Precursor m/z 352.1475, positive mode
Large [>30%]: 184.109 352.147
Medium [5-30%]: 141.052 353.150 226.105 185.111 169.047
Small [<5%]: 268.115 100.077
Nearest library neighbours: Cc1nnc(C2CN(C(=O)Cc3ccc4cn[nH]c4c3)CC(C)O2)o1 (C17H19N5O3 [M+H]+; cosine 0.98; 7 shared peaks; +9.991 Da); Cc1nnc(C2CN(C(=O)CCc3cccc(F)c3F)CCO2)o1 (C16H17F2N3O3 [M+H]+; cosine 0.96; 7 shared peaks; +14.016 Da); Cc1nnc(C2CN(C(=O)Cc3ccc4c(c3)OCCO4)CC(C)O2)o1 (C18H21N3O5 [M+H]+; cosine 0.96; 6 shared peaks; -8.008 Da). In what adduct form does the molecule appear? [M+H]+. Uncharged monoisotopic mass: 351.1394. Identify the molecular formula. C17H19F2N3O3. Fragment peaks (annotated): 226.105 C12H14F2NO+, 184.109 C8H14N3O2+, 141.052 C8H7F2+. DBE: 9. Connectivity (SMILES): Cc1noc(C2CN(C(=O)CCc3cccc(F)c3F)CC(C)O2)n1. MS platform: Bruker timsTOF Pro 2. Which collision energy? 20 eV. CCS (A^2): 167.3.
